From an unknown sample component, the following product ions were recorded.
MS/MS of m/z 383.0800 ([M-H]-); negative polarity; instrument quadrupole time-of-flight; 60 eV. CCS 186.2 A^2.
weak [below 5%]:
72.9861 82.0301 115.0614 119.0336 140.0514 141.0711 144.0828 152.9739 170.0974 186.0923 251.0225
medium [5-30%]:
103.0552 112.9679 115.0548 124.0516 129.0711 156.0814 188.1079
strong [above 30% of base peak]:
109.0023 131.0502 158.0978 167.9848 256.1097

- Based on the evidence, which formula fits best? C16H15F3N4O2S
- Elucidated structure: O=C(Nc1nnc(C(F)(F)F)s1)N1CCOC2(CCc3ccccc32)C1
